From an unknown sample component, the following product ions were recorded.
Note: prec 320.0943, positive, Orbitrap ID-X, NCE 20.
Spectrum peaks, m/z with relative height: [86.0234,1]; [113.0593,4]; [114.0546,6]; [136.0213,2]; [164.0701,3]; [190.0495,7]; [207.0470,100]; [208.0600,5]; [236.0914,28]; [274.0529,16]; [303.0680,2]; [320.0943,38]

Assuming [M+H]+, subtracting the adduct gives 320.0943 - 1.0073 = 319.0870 Da for the neutral.
There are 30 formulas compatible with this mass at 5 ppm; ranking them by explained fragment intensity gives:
C16H17NO4S -2.5 ppm, 100%
C8H19ClFN5O3S -3.4 ppm, 83%
C10H18N5O3PS +0.7 ppm, 80%
C9H14FN7O3S +2.3 ppm, 80%
We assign C16H17NO4S, which fits the MS/MS peaks best (-2.5 ppm; RDBE = 9).
Here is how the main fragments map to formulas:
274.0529 C14H12NO3S+, loss of ethanol (C2H6O)
236.0914 C12H14NO4+, loss of C4H4S
208.0600 C10H10NO4+, loss of C6H8S
207.0470 C11H11O2S+, loss of C5H7NO2
190.0495 C10H8NO3+, loss of C6H10OS
114.0546 C5H8NO2+, loss of C11H10O2S
113.0593 C6H9O2+, loss of C10H9NO2S
Bond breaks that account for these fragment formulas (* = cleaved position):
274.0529 *C(=O)C1=C(N)OC2=C(C(=O)CCC2)C1c1cccs1
236.0914 *C1C(C(=O)OCC)=C(N)OC2=C1C(=O)CCC2
208.0600 *OC(=O)C1=C(N)OC2=C(C(=O)CCC2)C1*
207.0470 *OC1=C(C(*)c2cccs2)C(=O)CCC1
Output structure CCOC(=O)C1=C(N)OC2=C(C(=O)CCC2)C1c1cccs1, formula C16H17NO4S.
